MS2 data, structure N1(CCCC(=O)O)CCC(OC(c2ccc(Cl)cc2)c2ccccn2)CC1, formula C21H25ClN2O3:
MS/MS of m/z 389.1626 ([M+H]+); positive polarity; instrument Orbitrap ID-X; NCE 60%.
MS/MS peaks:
(43.0178; 3) (C2H3O+) / (84.0806; 4) (C5H10N+) / (87.0438; 10) (C4H7O2+) / (124.1119; 5) (C8H14N+) / (167.0728; 100) (C12H9N+) / (170.1175; 2) (C9H16NO2+) / (202.0416; 13) (C12H9ClN+)
